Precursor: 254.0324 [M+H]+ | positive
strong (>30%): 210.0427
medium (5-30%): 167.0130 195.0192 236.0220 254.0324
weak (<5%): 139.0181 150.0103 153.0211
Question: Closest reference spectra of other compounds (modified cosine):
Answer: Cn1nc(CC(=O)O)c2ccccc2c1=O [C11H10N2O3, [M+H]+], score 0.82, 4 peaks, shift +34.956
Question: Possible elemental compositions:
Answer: C10H8ClN3O3 (-1.2 ppm), C7H12Cl2F3NO (+1.3 ppm), C8H4FN5O4 (+1.5 ppm), C6H9FN3O5P (-5.0 ppm); 13 CHNOPSFCl formulas within 5 ppm
Question: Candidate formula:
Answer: C10H8ClN3O3
Question: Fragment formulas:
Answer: 236.0220 C10H7ClN3O2+, 210.0427 C9H9ClN3O+, 195.0192 C8H6ClN3O+
Question: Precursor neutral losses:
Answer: H2O (water) to 236.0220, CO2 (carbon dioxide) to 210.0427
Question: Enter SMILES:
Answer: COc1cc(C(=O)O)n(-c2ncccc2Cl)n1
Question: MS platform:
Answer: Orbitrap ID-X
Question: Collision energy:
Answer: 20% (normalized)
